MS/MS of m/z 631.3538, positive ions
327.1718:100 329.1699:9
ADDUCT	[2M+Na]+
NEUTRAL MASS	304.1821
FORMULA	C14H28N2O3S
INSTRUMENT	Bruker timsTOF Pro 2
COLLISION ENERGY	60 eV
CCS	252.9
